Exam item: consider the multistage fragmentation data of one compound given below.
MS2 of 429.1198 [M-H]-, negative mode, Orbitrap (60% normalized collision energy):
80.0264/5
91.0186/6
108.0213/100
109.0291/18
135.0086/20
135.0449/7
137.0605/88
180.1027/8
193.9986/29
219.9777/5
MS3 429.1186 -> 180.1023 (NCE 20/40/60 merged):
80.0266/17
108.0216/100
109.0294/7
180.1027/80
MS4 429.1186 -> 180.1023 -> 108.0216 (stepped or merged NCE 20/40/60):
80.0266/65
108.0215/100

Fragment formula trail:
C20H21ClF3N2O3- -(C10H7ClF3NO)-> C10H14NO2-
formula: C20H22ClF3N2O3
smiles: CCOc1cccc(OCCN(C)C)c1C(=O)Nc1ccc(Cl)c(C(F)(F)F)c1
